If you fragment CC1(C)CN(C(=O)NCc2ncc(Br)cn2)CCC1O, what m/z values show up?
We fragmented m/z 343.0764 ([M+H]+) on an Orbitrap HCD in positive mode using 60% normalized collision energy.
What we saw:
strong (>30%): 57.070 67.054 82.028 95.085 112.112 138.091 188.966
medium (5-30%): 55.054
